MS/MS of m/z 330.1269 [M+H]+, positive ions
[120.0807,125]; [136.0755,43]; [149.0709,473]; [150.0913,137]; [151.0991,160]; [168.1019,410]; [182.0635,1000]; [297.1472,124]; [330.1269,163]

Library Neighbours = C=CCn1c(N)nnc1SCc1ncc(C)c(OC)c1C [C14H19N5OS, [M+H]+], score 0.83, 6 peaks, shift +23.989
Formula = C17H19N3O2S
Fragments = 182.0635 C9H12NOS+; 151.0991 C9H13NO+; 149.0709 C8H9N2O+
Smiles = COc1ccc2nc(SCc3ncc(C)c(OC)c3C)[nH]c2c1
Name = Ufiprazole
Instrument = Orbitrap ID-X
Collision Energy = 30% (normalized)
